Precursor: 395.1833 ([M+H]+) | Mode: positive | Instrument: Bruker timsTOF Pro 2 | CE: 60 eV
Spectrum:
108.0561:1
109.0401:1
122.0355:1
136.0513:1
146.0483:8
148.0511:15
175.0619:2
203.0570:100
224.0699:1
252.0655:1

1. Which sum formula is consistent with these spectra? C20H22N6O3
2. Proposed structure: Cc1c(C(=O)Nc2cccc(C(=O)NC(C)(C)C)c2)cnn1-c1ccc(=O)[nH]n1
